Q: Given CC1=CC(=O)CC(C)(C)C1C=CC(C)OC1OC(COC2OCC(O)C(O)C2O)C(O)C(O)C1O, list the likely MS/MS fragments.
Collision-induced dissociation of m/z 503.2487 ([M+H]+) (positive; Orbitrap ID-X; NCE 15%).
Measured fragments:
- over 30%: 191.143 [C13H19O+] 209.154 [C13H21O2+]
- 5 to 30%: 133.101 [C10H13+] 371.207 [C19H31O7+]
- up to 5%: 137.096 [C9H13O+]
